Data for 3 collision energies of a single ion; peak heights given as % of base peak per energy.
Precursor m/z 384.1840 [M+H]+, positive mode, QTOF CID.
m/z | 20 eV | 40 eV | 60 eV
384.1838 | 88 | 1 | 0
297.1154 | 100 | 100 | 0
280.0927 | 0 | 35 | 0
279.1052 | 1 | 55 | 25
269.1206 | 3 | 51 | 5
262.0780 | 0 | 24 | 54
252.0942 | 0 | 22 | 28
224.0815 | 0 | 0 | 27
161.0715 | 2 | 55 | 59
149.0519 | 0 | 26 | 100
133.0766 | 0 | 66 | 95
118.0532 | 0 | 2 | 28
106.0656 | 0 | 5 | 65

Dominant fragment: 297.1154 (C16H14FN4O+) at low energy, 149.0519 (C8H6FN2+) at high energy.
1. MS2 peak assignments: 297.1154 C16H14FN4O+, 279.1052 C16H12FN4+, 269.1206 C15H14FN4+, 252.0942 C15H11FN3+, 161.0715 C9H9N2O+, 149.0519 C8H6FN2+, 106.0656 C7H8N+
2. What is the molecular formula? C20H22FN5O2
3. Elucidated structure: N#Cc1c(F)cccc1N1CCCC(c2n[nH]cc2C(=O)N2CCOCC2)C1
